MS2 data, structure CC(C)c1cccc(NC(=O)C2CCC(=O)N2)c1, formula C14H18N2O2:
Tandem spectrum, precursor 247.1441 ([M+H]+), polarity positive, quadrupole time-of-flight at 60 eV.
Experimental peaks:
mz,intensity,formula
84.044,100,C4H6NO+
77.039,86,C6H5+
91.055,80,C7H7+
94.065,66,C6H8N+
136.114,19,C9H14N+
130.066,15,C9H8N+
104.063,12,C8H8+
163.110,10,
79.055,8,C6H7+
106.063,8,
135.068,7,C8H9NO+
159.093,7,C10H11N2+
65.038,7,
119.088,7,C9H11+
117.058,6,C8H7N+
132.082,6,C9H10N+
